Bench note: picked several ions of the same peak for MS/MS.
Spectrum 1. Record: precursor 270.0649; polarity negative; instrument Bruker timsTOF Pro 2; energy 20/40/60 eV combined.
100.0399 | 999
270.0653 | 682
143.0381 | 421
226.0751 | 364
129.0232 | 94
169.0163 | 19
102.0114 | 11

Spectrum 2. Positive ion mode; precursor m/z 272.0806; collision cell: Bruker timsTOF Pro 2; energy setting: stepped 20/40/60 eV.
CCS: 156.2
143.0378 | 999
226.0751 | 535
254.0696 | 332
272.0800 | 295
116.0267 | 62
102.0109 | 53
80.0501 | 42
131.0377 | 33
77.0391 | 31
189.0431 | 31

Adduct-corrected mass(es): 271.0722 from 270.0649 as [M-H]-; 271.0733 from 272.0806 as [M+H]+.
1. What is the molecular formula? C11H14ClN3O3
2. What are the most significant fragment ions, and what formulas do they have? from the [M-H]- precursor, 226.0751 C10H13ClN3O-; 143.0381 C6H8ClN2-; 129.0232 C5H6ClN2-; 100.0399 C4H6NO2-
3. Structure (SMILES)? c1(C)nn(CC(=O)NC2(C(=O)O)CC2)c(C)c1Cl
4. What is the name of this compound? 1-[2-(4-chloro-3,5-dimethyl-1H-pyrazol-1-yl)acetamido]cyclopropane-1-carboxylic acid
